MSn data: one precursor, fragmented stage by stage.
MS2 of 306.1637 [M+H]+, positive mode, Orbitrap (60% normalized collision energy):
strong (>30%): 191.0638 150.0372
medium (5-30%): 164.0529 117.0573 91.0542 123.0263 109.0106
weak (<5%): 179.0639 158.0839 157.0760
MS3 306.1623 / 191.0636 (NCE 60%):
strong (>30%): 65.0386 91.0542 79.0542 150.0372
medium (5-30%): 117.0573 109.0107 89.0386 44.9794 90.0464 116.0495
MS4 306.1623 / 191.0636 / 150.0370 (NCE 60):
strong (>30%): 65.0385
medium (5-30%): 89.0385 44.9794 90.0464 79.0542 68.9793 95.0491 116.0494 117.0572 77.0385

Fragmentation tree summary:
C16H24N3OS+, minus C6H13NO gives C10H11N2S+, minus C2H3N gives C8H8NS+
- What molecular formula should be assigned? C16H23N3OS
- Structural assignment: Cc1nc(C)c2c(C)c(CNCC3CCCCO3)sc2n1
